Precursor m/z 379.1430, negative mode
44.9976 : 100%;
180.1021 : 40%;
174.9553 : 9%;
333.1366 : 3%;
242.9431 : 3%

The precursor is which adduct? [M+HCOO]-. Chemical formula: C18H23ClN2O2. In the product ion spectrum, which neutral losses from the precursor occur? CH2O2 (formic acid from the adduct) to 333.1366. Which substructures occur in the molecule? amide; lactam; benzene ring; aryl chloride. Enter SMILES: Cc1ccc(N2CC(C(=O)NC3CCCCC3)CC2=O)cc1Cl. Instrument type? Orbitrap ID-X. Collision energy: NCE 20%.
